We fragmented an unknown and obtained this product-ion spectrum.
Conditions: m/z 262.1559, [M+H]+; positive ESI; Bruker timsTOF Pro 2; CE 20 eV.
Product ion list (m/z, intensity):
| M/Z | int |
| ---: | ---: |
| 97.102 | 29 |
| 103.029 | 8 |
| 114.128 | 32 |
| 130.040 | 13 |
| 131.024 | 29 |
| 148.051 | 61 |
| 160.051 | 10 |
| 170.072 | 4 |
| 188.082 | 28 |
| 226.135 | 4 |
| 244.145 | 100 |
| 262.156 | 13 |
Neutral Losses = H2O (water) to 244.145
Formula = C14H19N3O2
Smiles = CC(C)(C)CC(CO)NC(=O)c1ccc(C#N)cn1
